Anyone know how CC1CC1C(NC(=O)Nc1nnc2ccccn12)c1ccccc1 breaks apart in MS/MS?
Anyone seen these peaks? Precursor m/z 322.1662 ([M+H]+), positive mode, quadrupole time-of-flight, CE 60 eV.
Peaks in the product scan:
mz,intensity,formula
66.034,4,
67.042,3,
77.038,7,C6H5+
79.054,7,C6H7+
91.054,100,C7H7+
93.045,55,
103.054,13,C8H7+
105.070,37,C8H9+
115.054,68,C9H7+
117.070,58,C9H9+
127.055,5,C10H7+
128.062,24,C10H8+
129.070,27,C10H9+
130.078,32,C10H10+
135.067,31,C6H7N4+
143.084,2,C11H11+
145.101,4,C11H13+
161.045,15,C7H5N4O+
CCS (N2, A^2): 174.2
